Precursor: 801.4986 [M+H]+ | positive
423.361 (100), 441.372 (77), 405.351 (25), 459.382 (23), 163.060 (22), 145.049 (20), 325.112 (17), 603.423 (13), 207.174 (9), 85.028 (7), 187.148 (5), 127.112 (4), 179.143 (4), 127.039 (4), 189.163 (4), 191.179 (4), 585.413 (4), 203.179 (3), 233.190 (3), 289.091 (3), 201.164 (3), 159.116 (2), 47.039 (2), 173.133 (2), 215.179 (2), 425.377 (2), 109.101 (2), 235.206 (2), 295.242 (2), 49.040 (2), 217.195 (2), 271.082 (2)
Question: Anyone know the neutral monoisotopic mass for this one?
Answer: 800.4922
Question: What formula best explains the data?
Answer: C42H72O14
Question: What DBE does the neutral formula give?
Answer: 7
Question: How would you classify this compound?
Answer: Steroids and steroid derivatives
Question: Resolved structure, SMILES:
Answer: OC1CCC2C(=CCC3C2(C)C(O)CC2(C)C(C(C)CCC(OC4OC(COC5OC(CO)C(O)C(O)C5O)C(O)C(O)C4O)C(C)(C)O)CCC32C)C1(C)C
Question: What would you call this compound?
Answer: Mogroside IIA1
Question: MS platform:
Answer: Orbitrap ID-X
Question: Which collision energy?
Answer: 15% (normalized)
